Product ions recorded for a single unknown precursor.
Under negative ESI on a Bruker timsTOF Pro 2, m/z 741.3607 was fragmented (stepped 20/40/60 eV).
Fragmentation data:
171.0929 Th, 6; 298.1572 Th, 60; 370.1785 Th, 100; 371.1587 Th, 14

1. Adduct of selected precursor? [2M-H]-
2. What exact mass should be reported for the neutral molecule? 371.1845
3. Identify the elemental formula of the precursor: C40H49N6O8-
4. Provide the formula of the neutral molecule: C20H25N3O4
5. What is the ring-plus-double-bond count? 10
6. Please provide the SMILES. Cc1c(C(=O)N(CCC(=O)O)C2CCOCC2)cnn1Cc1ccccc1
